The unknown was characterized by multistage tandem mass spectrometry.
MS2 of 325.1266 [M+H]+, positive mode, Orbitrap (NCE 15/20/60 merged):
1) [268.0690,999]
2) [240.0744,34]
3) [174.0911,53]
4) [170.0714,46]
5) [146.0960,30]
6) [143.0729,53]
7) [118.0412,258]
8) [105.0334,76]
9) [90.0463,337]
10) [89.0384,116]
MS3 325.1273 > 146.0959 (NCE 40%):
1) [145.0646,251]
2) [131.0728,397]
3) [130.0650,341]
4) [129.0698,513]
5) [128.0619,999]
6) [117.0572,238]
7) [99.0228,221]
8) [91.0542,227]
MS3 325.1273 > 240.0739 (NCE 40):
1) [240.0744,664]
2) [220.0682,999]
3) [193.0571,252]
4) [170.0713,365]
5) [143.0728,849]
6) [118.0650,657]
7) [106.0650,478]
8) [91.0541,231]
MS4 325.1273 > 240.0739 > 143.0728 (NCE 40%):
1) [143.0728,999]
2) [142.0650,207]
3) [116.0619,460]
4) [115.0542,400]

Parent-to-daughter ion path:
C15H16F3N4O+ -(C5H4F3N3O)-> C10H12N+
C15H16F3N4O+ -(C4H7NO)-> C11H9F3N3+ -(CF3N2)-> C10H9N+
Q: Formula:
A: C15H15F3N4O
Q: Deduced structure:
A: Nc1cn(Cc2ccc(C(=O)NC3CC3)cc2)nc1C(F)(F)F
